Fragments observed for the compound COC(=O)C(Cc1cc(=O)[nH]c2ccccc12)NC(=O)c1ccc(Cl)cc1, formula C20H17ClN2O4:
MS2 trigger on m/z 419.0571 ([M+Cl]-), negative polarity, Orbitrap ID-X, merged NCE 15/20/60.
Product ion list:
(44.9980 9) "CHO2-";
(154.0063 13) "C7H5ClNO-";
(158.0602 100);
(228.0663 64) "C13H10NO3-";
(318.0406 11);
(383.0803 67) "C20H16ClN2O4-"
